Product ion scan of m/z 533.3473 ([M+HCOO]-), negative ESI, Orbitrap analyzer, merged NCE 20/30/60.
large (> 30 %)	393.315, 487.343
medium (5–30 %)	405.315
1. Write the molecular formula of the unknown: C30H48O5
2. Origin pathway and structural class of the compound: Terpenoids; Triterpenoids; Oleanane triterpenoids
3. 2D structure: CC1(C)CCC2(C(=O)O)C(O)CC3(C)C(=CCC4C5(C)CCC(O)C(C)(CO)C5CCC43C)C2C1
4. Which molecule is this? Caulophyllogenin
5. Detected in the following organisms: Prunella vulgaris
